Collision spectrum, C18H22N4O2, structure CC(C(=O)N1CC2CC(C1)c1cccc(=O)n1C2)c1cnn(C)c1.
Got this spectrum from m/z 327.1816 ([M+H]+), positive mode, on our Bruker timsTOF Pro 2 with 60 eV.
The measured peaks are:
67.0424(23) C4H5N+, 68.0498(20) C4H6N+, 80.0502(23) C5H6N+, 82.0654(80) C5H8N+, 83.0611(32) C4H7N2+, 109.0761(1000) C6H9N2+, 146.0594(32) C9H8NO+, 148.0759(167) C9H10NO+, 160.0764(24) C10H10NO+
